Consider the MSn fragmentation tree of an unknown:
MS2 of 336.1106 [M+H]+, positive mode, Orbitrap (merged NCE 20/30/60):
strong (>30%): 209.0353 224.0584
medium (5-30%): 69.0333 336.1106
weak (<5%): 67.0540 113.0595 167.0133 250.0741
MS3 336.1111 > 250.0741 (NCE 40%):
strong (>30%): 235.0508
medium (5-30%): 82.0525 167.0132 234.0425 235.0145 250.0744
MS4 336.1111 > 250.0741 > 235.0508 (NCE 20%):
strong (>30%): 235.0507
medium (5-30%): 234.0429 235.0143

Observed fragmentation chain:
C16H19ClN3O3+ -(C4H6O2)-> C12H13ClN3O+ -(CH3)-> C11H10ClN3O+
{"formula": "C16H18ClN3O3", "smiles": "COc1ccc(Cl)cc1-c1cc(NC(=O)CC2CCOC2)n[nH]1"}
